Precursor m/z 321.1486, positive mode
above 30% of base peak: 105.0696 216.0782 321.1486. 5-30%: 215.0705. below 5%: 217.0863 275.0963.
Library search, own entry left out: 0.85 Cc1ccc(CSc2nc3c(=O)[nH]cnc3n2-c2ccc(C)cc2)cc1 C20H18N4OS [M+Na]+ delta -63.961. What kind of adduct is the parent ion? [M+H]+. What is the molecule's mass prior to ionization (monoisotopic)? 320.1412. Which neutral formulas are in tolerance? C21H20O3 (+0.2 ppm), C16H23F3OS (-2.6 ppm), C15H26Cl2N2O (-2.8 ppm), C18H21FO4 (-3.3 ppm), C16H29ClS2 (+4.4 ppm); 21 CHNOPSFCl formulas within 5 ppm. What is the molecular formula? C21H20O3. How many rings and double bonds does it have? 12. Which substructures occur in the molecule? benzene ring. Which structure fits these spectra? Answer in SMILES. Cc1cccc(COc2cc(C)cc3oc(=O)c4c(c23)CCC4)c1. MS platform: Orbitrap ID-X. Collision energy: 30% (normalized).
